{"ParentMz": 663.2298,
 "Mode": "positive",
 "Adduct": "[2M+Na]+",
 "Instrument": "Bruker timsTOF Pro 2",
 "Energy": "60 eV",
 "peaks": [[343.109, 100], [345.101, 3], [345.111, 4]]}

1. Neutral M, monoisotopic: 320.1195
2. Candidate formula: C16H20N2O3S
3. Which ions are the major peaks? 343.109 C16H20N2NaO3S+
